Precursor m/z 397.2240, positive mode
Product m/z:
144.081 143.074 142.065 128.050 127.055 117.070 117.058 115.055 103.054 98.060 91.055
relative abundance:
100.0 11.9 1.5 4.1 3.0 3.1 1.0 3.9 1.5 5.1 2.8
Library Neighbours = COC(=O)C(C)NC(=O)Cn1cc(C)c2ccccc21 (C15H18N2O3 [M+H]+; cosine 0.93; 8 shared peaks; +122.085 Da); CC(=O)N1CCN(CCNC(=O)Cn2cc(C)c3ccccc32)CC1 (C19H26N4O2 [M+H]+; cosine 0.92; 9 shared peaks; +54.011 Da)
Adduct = [M+H]+
Formula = C22H28N4O3
Fragments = 144.081 C10H10N+, 143.074 C10H9N+, 128.050 C9H6N+, 127.055 C10H7+, 115.055 C9H7+, 98.060 C5H8NO+
Smiles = Cc1cn(CC(=O)N(CCNC(=O)C2CCC(=O)N2C)C2CC2)c2ccccc12
Instrument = Bruker timsTOF Pro 2
Collision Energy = 60 eV
Ccs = 186.4
